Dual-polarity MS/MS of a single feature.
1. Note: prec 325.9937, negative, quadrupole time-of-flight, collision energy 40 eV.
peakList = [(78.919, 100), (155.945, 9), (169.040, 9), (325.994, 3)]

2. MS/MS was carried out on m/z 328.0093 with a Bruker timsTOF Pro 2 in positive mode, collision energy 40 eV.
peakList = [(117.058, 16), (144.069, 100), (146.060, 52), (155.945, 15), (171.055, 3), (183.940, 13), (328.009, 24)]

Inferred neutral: 327.0010 from 325.9937 as [M-H]-, 327.0020 from 328.0093 as [M+H]+
So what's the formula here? C15H10BrN3O
Interpreted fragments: from the [M+H]+ precursor, 183.940 C6H3BrNO+; 155.945 C5H3BrN+; 144.069 C9H8N2+
Compound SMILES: O=C(Nc1cccc2ncccc12)c1cncc(Br)c1
